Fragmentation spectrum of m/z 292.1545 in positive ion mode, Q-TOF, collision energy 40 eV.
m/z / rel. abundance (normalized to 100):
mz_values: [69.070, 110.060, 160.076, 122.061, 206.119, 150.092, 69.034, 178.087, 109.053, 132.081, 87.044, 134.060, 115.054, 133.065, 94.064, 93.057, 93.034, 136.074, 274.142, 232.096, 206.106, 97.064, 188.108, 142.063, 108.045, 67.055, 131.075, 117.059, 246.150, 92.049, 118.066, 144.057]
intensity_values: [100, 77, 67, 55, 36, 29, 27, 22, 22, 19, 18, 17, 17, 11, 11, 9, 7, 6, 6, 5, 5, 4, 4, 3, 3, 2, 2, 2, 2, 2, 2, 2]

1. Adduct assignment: [M+H]+
2. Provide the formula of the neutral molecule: C16H21NO4
3. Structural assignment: c1cc(NC(=O)C2CCCC2)ccc1OCCCC(=O)O
4. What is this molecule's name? 4-(4-cyclopentaneamidophenoxy)butanoic acid
